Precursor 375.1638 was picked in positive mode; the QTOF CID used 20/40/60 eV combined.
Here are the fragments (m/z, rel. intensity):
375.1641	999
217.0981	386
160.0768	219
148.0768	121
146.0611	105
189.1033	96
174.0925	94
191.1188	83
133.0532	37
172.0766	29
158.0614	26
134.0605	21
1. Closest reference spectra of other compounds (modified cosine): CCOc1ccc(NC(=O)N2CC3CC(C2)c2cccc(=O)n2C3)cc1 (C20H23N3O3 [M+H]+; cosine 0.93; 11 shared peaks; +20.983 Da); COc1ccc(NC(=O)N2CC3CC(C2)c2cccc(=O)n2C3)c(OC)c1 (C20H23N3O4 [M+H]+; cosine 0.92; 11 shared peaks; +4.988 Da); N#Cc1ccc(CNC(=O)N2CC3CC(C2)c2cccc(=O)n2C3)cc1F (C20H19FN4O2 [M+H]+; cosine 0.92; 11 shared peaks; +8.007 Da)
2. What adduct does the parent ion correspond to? [M+H]+
3. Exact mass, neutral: 374.1554
4. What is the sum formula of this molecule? C19H20F2N4O2
5. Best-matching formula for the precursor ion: C19H21F2N4O2+
6. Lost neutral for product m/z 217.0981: C7H8F2N2
7. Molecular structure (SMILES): CC(NC(=O)N1CC2CC(C1)c1cccc(=O)n1C2)c1c(F)cncc1F
